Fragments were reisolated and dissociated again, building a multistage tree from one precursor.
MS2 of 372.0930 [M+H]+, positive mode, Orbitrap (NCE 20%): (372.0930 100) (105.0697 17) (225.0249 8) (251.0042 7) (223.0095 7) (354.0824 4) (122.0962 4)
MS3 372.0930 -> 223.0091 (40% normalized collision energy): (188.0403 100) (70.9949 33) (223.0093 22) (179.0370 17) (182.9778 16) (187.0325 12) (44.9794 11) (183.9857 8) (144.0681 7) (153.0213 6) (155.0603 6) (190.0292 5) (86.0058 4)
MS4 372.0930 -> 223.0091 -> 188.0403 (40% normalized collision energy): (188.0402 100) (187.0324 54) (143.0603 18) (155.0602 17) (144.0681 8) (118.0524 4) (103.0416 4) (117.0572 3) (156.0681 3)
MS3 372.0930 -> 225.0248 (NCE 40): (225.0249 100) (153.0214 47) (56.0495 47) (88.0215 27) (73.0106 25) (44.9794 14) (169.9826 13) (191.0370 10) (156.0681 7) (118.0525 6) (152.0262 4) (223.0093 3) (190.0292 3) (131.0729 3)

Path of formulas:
C19H19ClN3OS+ -(C9H11NO)-> C10H8ClN2S+ -(Cl)-> C10H8N2S+
C19H19ClN3OS+ -(C9H9NO)-> C10H10ClN2S+
Formula: C19H18ClN3OS. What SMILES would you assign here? c1ccc(Nc2nc(CC(=O)NCCc3ccccc3)cs2)cc1Cl.
